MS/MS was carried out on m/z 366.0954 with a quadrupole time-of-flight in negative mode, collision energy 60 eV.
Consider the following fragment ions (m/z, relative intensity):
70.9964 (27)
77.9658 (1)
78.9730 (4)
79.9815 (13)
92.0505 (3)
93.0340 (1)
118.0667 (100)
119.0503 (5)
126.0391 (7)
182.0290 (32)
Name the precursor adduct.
[M-H]-
Chemical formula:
C16H21N3O3S2
Substructures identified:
amide, sulfonamide, benzene ring, thiazole
Assigned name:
2-ethyl-N,4-dimethyl-N-[1-(4-sulfamoylphenyl)ethyl]-1,3-thiazole-5-carboxamide
Structural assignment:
CCc1nc(C)c(C(=O)N(C)C(C)c2ccc(S(N)(=O)=O)cc2)s1
